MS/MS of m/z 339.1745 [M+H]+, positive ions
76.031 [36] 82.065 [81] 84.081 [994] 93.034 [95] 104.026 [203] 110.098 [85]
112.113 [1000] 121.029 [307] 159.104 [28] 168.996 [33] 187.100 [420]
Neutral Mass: 338.1664
Formula: C17H26N2O3S
Fragments: 187.100 C12H13NO+; 112.113 C7H14N+; 84.081 C5H10N+
Diagnostic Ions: 84.081 = tetrahydropyridinium (piperidine type)
Smiles: CCN1CCCC(NC(=O)c2ccc(S(=O)(=O)C(C)C)cc2)C1
Instrument: Bruker timsTOF Pro 2
Collision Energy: 60 eV
Ccs: 195.9
